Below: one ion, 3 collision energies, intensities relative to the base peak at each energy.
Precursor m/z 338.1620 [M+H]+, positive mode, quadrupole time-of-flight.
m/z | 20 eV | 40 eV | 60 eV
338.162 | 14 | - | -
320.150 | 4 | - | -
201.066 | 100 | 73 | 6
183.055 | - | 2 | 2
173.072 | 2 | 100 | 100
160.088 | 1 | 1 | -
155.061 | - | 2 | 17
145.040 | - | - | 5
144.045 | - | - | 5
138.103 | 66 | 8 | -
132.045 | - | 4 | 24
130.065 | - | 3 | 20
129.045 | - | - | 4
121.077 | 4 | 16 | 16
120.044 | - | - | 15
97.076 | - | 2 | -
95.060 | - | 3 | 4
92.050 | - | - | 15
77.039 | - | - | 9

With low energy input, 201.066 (C11H9N2O2+) is the prominent product ion; with high energy input, 173.072 (C10H9N2O+) is.
Q: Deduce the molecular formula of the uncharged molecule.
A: C18H19N5O2
Q: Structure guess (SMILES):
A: Cc1nccc(C(C)NC(=O)CCc2nc3ccccc3c(=O)[nH]2)n1
